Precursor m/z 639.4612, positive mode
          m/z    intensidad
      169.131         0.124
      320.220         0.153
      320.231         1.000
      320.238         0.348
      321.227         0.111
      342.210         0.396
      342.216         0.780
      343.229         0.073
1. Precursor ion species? [2M+H]+
2. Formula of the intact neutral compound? C18H29N3O2
3. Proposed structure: O=C(NCC1CC2CCC1C2)N1CCCC(N2CCCC2=O)C1
4. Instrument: Bruker timsTOF Pro 2
5. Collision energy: 20 eV
6. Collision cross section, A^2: 264.6
